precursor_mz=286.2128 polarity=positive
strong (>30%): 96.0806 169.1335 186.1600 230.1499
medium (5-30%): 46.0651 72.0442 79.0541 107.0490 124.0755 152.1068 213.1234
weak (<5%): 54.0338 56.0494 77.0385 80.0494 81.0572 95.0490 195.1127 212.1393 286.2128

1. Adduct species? [M+H]+
2. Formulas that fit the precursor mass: C14H27N3O3 (+1.0 ppm)
3. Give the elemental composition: C14H27N3O3
4. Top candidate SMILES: CN(C)C(=O)C1CCC(N)C(NC(=O)OC(C)(C)C)C1
5. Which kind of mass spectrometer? Orbitrap ID-X, MSn scans merged into one pseudo-MS2
6. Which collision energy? stepped or merged NCE 15/20/40/60
